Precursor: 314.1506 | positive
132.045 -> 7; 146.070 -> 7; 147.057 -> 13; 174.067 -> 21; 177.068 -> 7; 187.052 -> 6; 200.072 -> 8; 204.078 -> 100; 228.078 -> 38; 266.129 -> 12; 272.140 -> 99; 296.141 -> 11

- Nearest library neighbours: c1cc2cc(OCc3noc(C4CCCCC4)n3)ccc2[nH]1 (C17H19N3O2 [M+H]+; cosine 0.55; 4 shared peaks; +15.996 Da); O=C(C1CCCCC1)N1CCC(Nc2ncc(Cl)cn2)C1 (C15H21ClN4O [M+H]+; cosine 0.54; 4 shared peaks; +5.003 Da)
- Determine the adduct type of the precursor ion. [M+H]+
- How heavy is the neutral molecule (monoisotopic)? 313.1426
- Formula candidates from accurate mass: C10H19N9OS (0.0 ppm), C14H20FN3O4 (-1.5 ppm), C17H19N3O3 (+2.2 ppm), C9H24ClN7OS (-5.9 ppm), C12H17F2N7O (-9.4 ppm); 35 CHNOPSFCl formulas within 10 ppm
- State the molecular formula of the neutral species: C17H19N3O3
- Main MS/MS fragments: 272.140 C15H18N3O2+; 228.078 C12H10N3O2+; 204.078 C10H10N3O2+
- What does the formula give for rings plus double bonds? 10
- Report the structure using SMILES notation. C1CCCC1c1n[nH]c(NC(C)=O)c1-c1ccc2c(c1)OCO2
- MS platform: Bruker timsTOF Pro 2
- Collision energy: 40 eV
- Collision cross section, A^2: 178.3
